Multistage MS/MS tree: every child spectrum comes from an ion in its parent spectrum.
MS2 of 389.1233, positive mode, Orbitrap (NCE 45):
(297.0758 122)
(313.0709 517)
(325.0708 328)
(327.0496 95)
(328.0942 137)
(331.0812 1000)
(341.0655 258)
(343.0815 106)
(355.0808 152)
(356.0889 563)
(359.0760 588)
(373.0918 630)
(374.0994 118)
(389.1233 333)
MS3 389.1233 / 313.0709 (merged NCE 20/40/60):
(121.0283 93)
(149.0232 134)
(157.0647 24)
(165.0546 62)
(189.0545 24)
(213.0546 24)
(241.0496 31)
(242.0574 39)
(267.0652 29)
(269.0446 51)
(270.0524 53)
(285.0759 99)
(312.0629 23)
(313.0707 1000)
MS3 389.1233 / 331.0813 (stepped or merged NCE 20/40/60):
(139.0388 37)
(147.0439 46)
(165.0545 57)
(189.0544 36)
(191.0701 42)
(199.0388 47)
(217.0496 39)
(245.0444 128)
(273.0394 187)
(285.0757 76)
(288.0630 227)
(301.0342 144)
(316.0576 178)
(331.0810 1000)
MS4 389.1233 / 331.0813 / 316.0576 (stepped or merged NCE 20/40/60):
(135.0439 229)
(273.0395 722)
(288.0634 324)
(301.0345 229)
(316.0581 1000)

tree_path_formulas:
C20H21O8+, minus C3H8O2 gives C17H13O6+
C20H21O8+, minus C3H6O gives C17H15O7+, minus CH3 gives C16H12O7+
Precursor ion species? [M+H]+. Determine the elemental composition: C20H20O8. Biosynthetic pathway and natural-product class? Shikimates and Phenylpropanoids; Flavonoids; Flavonols. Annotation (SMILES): c1(-c2oc3cc(OC)c(OC)c(O)c3c(=O)c2OC)ccc(OC)c(OC)c1. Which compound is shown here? Artemetin.
